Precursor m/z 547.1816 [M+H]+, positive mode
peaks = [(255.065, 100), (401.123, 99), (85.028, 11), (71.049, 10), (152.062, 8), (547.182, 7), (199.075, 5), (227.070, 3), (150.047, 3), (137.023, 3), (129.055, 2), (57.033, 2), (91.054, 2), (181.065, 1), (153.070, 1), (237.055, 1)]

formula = C27H30O12
fragments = 401.123 C21H21O8+; 255.065 C15H11O4+; 85.028 C4H5O2+; 71.049 C4H7O+
class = Isoflavonoids / Isoflavonoid O-glycosides
groups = alcohol, glycoside, benzene ring
smiles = CC1OC(Oc2ccc(-c3coc4cc(OC5OC(C)C(O)C(O)C5O)ccc4c3=O)cc2)C(O)C(O)C1O
instrument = Orbitrap ID-X, MSn scans merged into one pseudo-MS2
collision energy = stepped or merged NCE 15/20/40/60
